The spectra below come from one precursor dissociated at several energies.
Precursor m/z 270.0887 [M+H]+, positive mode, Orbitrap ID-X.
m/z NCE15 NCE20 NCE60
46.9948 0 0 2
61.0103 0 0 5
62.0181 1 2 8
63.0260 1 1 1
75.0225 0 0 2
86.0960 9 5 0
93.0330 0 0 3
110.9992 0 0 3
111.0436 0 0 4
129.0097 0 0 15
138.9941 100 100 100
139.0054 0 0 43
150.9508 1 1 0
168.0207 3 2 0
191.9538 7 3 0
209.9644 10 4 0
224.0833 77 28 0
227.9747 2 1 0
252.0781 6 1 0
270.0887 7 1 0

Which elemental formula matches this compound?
C13H16ClNO3
Write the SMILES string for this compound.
CC(C)CC(NC(=O)c1ccccc1Cl)C(=O)O
